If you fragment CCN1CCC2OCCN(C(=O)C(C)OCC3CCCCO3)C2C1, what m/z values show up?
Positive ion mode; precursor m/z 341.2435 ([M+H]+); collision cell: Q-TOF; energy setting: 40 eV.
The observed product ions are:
{"m_z": [81.071,99.081,110.098,112.076,126.092,143.107,169.135,171.150,214.145,225.160,243.171,341.244],
 "ab": [76,72,100,19,11,13,13,37,17,47,14,69]}
